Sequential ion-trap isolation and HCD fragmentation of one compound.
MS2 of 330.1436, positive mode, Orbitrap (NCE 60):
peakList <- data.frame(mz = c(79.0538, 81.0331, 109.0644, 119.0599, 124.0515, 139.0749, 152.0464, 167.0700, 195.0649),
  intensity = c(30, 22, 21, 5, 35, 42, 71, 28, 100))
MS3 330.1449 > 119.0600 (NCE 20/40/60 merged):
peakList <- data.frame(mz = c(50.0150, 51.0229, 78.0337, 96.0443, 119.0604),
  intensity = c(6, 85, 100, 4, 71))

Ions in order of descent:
C17H20N3O4+ -(C10H13NO4)-> C7H7N2+
1. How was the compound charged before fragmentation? [M+H]+
2. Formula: C17H19N3O4
3. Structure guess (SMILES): COc1cc(C(=O)NN=C(C)c2cccnc2)cc(OC)c1OC
